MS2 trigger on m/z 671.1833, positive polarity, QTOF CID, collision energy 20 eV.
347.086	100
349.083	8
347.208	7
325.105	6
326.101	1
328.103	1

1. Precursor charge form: [2M+Na]+
2. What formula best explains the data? C15H20N2O2S2
